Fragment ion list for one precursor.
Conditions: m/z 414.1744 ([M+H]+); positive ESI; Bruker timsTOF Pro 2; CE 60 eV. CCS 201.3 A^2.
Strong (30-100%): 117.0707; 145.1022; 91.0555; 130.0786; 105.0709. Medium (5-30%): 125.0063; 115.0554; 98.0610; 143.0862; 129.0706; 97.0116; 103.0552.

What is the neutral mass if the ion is [M+H]+? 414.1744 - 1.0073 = 413.1671 Da.
Even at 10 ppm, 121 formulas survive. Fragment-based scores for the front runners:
C16H24F5N5S -0.3 ppm, 100%
C24H23N5S -0.7 ppm, 100%
C18H22F3N5O3 -0.8 ppm, 100%
C16H27N7O2S2 +0.9 ppm, 100%
C23H27NO4S +2.5 ppm, 100%
C23H27NO4S or C24H23N5S? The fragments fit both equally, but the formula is C23H27NO4S (+2.5 ppm, RDBE 11).
Peak-by-peak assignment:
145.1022 C11H13+, loss of C12H15NO4S
130.0786 C10H10+, loss of C13H18NO4S
117.0707 C9H9+, loss of C14H19NO4S
105.0709 C8H9+, loss of C15H19NO4S
91.0555 C7H7+, loss of C16H21NO4S
Output: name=4-(benzenesulfonyl)-N-(3-methyl-3-phenylcyclobutyl)oxane-4-carboxamide; formula=C23H27NO4S; smiles=O=S(=O)(c1ccccc1)C1(C(=O)NC2CC(C)(c3ccccc3)C2)CCOCC1
